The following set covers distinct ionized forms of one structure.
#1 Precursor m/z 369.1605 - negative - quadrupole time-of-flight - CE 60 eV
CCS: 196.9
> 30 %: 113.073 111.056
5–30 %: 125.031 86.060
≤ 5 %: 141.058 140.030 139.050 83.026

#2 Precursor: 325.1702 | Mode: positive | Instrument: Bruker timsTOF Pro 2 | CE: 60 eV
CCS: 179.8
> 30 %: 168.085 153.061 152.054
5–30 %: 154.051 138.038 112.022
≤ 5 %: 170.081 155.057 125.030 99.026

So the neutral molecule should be 324.1623 from 369.1605 as [M+HCOO]-; 324.1629 from 325.1702 as [M+H]+.
- Proposed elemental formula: C15H24N4O2S
- What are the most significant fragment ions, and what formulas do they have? from the [M+H]+ precursor, 168.085 C9H14NS+, 153.061 C8H11NS+, 152.054 C8H10NS+, 138.038 C7H8NS+, 112.022 C5H6NS+
- Best-matching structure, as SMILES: CC(NC(=O)NCC(=O)NC1CC1)c1nc(C(C)(C)C)cs1
